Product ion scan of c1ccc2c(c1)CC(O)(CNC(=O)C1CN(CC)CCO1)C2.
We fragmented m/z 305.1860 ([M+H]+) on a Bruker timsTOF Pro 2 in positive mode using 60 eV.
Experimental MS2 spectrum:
[Masse 84.0808 Int. 43 C5H10N+, Masse 85.0523 Int. 5 C4H7NO+, Masse 86.0596 Int. 3 C4H8NO+, Masse 86.0964 Int. 15 C5H12N+, Masse 114.0918 Int. 33 C6H12NO+, Masse 127.0547 Int. 39 C10H7+, Masse 128.0626 Int. 100 C10H8+, Masse 129.0701 Int. 78 C10H9+]
CCS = 177.8
